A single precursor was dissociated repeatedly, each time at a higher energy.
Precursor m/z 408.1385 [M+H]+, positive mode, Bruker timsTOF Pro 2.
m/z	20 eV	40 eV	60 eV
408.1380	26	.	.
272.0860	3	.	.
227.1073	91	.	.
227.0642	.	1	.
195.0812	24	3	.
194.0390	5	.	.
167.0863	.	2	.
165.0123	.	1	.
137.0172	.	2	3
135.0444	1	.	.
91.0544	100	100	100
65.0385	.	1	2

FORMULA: C22H21N3O3S
SMILES: COc1cc(CNC(=O)Cc2cn3ccsc3n2)ccc1OCc1ccccc1
